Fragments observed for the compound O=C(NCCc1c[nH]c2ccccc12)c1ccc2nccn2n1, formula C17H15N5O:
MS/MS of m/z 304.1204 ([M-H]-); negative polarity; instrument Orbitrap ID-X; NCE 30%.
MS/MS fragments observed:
41.9980 / 8
91.0295 / 3
118.0404 / 100
161.0461 / 10
304.1190 / 4
